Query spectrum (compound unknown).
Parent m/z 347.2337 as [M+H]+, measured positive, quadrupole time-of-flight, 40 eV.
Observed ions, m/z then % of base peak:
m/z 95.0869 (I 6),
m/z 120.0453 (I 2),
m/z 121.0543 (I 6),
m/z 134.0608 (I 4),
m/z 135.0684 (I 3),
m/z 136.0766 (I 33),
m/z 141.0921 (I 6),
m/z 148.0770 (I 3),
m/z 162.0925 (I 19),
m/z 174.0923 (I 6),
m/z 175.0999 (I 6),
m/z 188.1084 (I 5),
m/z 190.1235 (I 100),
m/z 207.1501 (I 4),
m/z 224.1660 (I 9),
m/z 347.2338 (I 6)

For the [M+H]+ case the neutral comes to 347.2337 - 1.0073 = 346.2264 Da.
The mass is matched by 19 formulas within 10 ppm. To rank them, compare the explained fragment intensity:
C20H30N2O3 +2.3 ppm, 94%
C18H27FN6 -4.9 ppm, 52%
C13H27FN8O2 +6.7 ppm, 31%
C14H31N6O2P +5.2 ppm, 28%
C13H30N8OS +0.3 ppm, 26%
Assigning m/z 136.0766 as C8H10NO+ works for C20H30N2O3; the same peak has no subformula in C18H27FN6.
Most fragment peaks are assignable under C20H30N2O3, so it is kept (+2.3 ppm, RDBE 7).
Sub-formulas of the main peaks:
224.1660 C13H22NO2+, loss of C7H9NO
190.1235 C12H16NO+, loss of C8H15NO2
162.0925 C10H12NO+, loss of C10H19NO2
136.0766 C8H10NO+, loss of C12H21NO2
95.0869 C7H11+, loss of C13H20N2O3
Candidate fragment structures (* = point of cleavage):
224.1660 *CCC(CC*)NC(=O)C1CCOC(CC)C1
190.1235 *C1CCN(c2ccccc2OC)CC1
ID: CCC1CC(C(=O)NC2CCN(c3ccccc3OC)CC2)CCO1  FORMULA: C20H30N2O3
